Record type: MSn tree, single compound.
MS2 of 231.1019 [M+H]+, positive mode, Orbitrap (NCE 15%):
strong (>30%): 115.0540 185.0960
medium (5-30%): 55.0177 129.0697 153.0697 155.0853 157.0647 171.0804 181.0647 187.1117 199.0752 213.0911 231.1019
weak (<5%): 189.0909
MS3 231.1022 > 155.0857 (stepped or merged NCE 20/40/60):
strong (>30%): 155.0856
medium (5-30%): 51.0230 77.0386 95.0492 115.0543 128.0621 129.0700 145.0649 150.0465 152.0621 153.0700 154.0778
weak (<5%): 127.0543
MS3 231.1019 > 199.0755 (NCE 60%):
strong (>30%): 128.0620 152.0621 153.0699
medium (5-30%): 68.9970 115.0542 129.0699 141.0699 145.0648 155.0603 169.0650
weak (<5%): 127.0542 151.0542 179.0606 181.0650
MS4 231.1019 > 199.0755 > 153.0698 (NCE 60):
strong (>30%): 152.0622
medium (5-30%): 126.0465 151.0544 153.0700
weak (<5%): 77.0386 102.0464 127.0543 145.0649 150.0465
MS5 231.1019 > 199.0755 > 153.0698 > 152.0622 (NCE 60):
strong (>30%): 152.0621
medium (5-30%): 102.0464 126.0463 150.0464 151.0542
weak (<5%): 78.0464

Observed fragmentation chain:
C14H15O3+ -(C2H4O3)-> C12H11+
C14H15O3+ -(CH4O)-> C13H11O2+ -(CH2O2)-> C12H9+ -(H)-> C12H8+
Composition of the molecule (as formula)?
C14H14O3
Compound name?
Kawain
Inferred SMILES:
COC1=CC(=O)OC(C=Cc2ccccc2)C1
Detected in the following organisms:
Piper methysticum, Piper majusculum and 4 more
